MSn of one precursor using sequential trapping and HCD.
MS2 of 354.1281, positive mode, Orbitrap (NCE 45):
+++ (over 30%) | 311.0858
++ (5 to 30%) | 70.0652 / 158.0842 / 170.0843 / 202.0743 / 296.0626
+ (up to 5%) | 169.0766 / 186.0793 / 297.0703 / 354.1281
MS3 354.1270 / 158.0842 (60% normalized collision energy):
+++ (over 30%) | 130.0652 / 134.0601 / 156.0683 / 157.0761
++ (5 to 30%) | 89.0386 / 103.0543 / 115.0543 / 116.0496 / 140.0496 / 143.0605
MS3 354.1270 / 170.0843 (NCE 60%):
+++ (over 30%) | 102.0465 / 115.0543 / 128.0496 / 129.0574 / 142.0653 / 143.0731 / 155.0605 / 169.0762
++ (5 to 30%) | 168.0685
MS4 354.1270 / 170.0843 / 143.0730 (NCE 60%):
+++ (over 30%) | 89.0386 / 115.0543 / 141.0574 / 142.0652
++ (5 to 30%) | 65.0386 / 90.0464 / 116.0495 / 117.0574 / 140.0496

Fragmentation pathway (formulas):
C19H20N3O2S+, minus C9H10NO2S gives C10H10N2+
C19H20N3O2S+, minus C8H10NO2S gives C11H10N2+, minus CHN gives C10H9N+
Question: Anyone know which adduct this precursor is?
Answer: [M+H]+
Question: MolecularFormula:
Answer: C19H19N3O2S
Question: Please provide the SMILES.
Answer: O=S(=O)(c1ccccc1)c1cnc2c(N3CCNCC3)cccc2c1
Question: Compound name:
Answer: Intepirdine
